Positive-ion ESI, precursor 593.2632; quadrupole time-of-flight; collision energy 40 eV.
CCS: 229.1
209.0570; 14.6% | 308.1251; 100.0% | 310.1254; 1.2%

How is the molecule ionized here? [2M+Na]+. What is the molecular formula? C17H19NO3. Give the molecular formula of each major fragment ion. 308.1251 C17H19NNaO3+. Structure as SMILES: CC(C)C(NC(=O)Cc1cccc2ccccc12)C(=O)O.
